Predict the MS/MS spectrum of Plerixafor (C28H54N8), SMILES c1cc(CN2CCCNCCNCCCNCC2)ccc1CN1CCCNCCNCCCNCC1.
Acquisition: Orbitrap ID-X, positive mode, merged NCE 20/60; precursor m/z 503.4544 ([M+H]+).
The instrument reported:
58.0649 39
70.0649 26
72.0805 39
84.0805 100
85.0759 13
97.0761 13
99.0914 37
101.1069 26
105.0697 79 C8H9+
111.0915 17
113.1071 55
115.1227 13
125.1069 16
127.1227 63
141.1382 11
160.1119 19
503.4556 46 C28H55N8+
